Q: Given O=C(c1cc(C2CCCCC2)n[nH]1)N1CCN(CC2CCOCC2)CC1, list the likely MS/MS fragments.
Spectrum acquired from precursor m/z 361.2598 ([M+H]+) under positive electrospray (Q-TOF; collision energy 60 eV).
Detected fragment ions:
mass  RA
99.081  2
176.119  11
177.103  100
220.145  3
246.161  5
CCS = 201.0
